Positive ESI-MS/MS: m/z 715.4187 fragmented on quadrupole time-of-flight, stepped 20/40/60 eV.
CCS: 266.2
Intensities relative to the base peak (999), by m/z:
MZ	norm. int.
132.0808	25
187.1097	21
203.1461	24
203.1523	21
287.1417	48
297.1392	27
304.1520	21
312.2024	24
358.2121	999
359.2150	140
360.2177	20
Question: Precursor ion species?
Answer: [2M+H]+
Question: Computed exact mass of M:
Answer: 357.2052
Question: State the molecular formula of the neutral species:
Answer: C20H27N3O3
Question: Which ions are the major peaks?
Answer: 358.2121 C20H28N3O3+
Question: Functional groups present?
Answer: carboxylic acid; amide; secondary amine; tertiary amine; benzene ring; piperidine; pyrrolidine
Question: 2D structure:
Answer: O=C(O)C1CCC(C(=O)N2CCc3c(CN4CCCC4)cccc32)CN1
